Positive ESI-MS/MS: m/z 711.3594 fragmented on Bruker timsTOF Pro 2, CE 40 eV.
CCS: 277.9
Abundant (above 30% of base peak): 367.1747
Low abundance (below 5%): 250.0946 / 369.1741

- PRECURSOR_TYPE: [2M+Na]+
- Neutral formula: C18H24N4O3
- Which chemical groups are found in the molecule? alcohol; urea; benzene ring; pyrazole
- Structure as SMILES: n1(-c2cc(C)cc(C)c2)nc(NC(=O)NCC2(O)CCOC2)cc1C
